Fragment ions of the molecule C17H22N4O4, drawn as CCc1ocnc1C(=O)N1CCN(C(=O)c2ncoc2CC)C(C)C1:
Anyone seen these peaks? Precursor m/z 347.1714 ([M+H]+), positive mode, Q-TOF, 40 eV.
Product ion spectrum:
| m/z | rel. int. | ion |
|---|---|---|
| 84.0826 | 29 | C5H10N+ |
| 123.0563 | 274 | C6H7N2O+ |
| 124.0400 | 999 | C6H6NO2+ |
| 167.0818 | 515 | C8H11N2O2+ |
| 181.0981 | 24 | C9H13N2O2+ |
| 206.1288 | 55 | C11H16N3O+ |
| 207.1134 | 88 | C11H15N2O2+ |
CCS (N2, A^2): 175.8
